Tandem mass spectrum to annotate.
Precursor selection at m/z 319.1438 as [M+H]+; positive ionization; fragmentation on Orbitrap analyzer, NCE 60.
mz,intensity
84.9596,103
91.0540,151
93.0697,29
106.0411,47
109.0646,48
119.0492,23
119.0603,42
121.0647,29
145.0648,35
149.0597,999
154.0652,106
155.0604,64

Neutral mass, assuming [M+H]+: 319.1438 - 1.0073 = 318.1365 Da.
There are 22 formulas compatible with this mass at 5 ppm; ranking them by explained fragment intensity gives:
C20H18N2O2 -1.0 ppm, 94%
C11H20FN6O2P -1.3 ppm, 94%
C17H19FN2O3 -4.5 ppm, 94%
Result: C20H18N2O2 (-1.0 ppm, RDBE 13). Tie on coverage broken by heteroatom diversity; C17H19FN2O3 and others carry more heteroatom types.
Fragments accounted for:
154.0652 C11H8N+, loss of C9H11NO2
149.0597 C9H9O2+, loss of C11H10N2
109.0646 C7H9O+, loss of C13H10N2O
106.0411 C7H6O+, loss of C13H13N2O
91.0540 C7H7+, loss of C13H12N2O2; benzyl/tropylium
Confirmed: c12ccccc1cccc2C=NNC(=O)c1ccc(C)cc1OC (C20H18N2O2).
